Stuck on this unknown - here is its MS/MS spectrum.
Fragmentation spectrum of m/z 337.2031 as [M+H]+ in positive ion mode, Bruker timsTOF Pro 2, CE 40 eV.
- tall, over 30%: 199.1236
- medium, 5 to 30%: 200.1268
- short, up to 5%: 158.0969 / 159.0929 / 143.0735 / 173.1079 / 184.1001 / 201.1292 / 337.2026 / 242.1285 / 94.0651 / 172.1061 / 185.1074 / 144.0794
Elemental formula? C20H24N4O. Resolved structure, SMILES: Cc1cc(C)n(-c2ccc(C(C)NC(=O)C3(C#N)CCCC3)cc2)n1.
